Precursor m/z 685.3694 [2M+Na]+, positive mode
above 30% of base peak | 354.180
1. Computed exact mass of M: 331.1896
2. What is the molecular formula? C18H25N3O3
3. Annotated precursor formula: C36H50N6NaO6+
4. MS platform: Bruker timsTOF Pro 2
5. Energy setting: 20/40/60 eV combined
6. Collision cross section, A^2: 251.2
